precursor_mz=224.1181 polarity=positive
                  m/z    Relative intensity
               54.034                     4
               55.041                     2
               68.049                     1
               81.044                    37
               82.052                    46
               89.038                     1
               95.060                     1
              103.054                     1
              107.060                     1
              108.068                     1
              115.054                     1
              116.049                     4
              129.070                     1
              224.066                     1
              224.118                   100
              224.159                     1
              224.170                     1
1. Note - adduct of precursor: [M+H]+
2. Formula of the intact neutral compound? C14H13N3
3. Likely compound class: Imidazopyridines
4. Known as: Fadrozole
5. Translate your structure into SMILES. N#Cc1ccc(C2CCCc3cncn32)cc1
6. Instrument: Orbitrap ID-X
7. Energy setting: NCE 15/20/60 merged
